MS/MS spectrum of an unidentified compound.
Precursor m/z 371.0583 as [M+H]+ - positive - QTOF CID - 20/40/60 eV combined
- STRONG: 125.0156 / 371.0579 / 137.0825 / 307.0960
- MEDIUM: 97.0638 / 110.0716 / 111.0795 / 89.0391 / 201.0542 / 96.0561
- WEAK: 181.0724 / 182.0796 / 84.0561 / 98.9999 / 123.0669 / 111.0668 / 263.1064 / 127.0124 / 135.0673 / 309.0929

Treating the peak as [M+H]+ leaves a neutral of 371.0583 - 1.0073 = 370.0510 Da.
Mass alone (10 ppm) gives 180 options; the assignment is C14H15ClN4O4S, error +2.1 ppm, RDBE 9.
Fragment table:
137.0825 C6H9N4+, loss of C8H7ClO4S
125.0156 C7H6Cl+, loss of C7H10N4O4S; chlorobenzyl
110.0716 C5H8N3+, loss of C9H8ClNO4S
96.0561 C4H6N3+, loss of C10H10ClNO4S
89.0391 C7H5+, loss of C7H11ClN4O4S
Conclusion: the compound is Cc1nnc2n1CC(C(=O)O)N(S(=O)(=O)Cc1ccc(Cl)cc1)C2, formula C14H15ClN4O4S.
